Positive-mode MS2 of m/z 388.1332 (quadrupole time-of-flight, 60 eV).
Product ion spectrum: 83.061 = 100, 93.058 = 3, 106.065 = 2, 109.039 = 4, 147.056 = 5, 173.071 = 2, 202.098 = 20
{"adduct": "[M+H]+", "precursor_ion": "C19H22N3O4S+", "formula": "C19H21N3O4S", "rdbe": "11", "groups": "methoxy; aniline nitrogen; sulfonamide; benzene ring; pyrazole", "name": "N-(1,5-dimethyl-3-oxo-2-phenyl-2,3-dihydro-1H-pyrazol-4-yl)-4-methoxy-3-methylbenzene-1-sulfonamide", "smiles": "O=S(=O)(Nc1c(C)n(C)n(-c2ccccc2)c1=O)c1ccc(OC)c(C)c1"}
